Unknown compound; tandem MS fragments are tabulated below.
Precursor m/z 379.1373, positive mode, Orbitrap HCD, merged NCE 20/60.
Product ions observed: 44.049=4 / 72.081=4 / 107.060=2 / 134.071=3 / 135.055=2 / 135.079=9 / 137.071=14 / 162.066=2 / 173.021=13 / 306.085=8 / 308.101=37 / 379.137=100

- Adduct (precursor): [M+H]+
- Calc. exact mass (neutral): 378.1304
- Which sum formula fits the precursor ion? C18H18F3N4O2+
- Which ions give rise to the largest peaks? 308.101 C15H13F3N3O+, 306.085 C15H11F3N3O+, 173.021 C8H4F3O+, 135.079 C7H9N3+, 72.081 C4H10N+
- Annotation, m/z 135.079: C7H9N3+
- Neutral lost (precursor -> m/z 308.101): C3H5NO
- Determine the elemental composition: C18H17F3N4O2
- What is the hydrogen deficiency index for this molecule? 11
- functional_groups: amide; urea; benzene ring; pyridine; trifluoromethyl
- Structure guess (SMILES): CCN1CCN(c2ccc(NC(=O)c3ccc(C(F)(F)F)cc3)cn2)C1=O
